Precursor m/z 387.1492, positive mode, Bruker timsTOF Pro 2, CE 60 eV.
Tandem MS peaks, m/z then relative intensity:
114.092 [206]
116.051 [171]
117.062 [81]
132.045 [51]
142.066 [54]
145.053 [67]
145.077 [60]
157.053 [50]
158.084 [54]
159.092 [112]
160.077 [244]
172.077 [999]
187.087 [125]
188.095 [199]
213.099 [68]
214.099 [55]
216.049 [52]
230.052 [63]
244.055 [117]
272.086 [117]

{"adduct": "[M+H]+", "neutral_mass": "386.1413", "formula": "C19H22N4O3S", "rdbe": "11", "smiles": "COc1ccc2c(C)cc3nnc(SC(C)C(=O)N4CCOCC4)n3c2c1"}
